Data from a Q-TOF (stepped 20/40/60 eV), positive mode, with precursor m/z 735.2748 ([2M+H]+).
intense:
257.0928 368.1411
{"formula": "C20H18FN3O3", "rdbe": "13"}
